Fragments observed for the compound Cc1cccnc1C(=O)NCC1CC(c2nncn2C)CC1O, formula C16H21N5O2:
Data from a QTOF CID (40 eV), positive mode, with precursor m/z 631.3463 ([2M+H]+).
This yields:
162.105 6
261.173 3
298.168 35 "C16H20N5O+"
316.178 100 "C16H22N5O2+"
CCS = 244.1
